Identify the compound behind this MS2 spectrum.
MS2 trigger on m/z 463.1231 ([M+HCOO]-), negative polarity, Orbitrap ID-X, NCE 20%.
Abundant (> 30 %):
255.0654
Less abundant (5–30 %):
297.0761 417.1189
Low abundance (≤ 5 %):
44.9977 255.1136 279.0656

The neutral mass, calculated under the [M+HCOO]- assumption, is 463.1231 - 44.9982 = 418.1249 Da.
Got 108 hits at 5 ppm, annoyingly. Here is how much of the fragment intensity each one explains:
C10H15F5N10O3 +0.1 ppm, 85%
C16H16F2N10S +0.2 ppm, 85%
C18H14N10O3 -0.3 ppm, 85%
C18H19F5N4S -0.4 ppm, 85%
C21H22O9 -3.6 ppm, 99%
Record: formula C21H22O9; mass accuracy -3.6 ppm; RDBE 11; chosen by fragment support.
Here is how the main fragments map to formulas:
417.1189 C21H21O9-, loss of formic acid from the adduct (CH2O2)
297.0761 C17H13O5-, loss of C5H10O6
279.0656 C17H11O4-, loss of C5H12O7
255.0654 C15H11O4-, loss of C7H12O7
44.9977 CHO2-, loss of C21H22O9
Matched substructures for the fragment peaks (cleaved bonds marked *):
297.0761 *C(O)C(*)Oc1cc(O)c2c(c1)OC(c1ccccc1)CC2=O
255.0654 *Oc1cc(O)c2c(c1)OC(c1ccccc1)CC2=O
Occurs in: Viscum articulatum, Viscum coloratum
Structure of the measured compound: Pinocembrin-7-O-D-glucoside, C21H22O9, O=C1CC(c2ccccc2)Oc2cc(OC3OC(CO)C(O)C(O)C3O)cc(O)c21.
The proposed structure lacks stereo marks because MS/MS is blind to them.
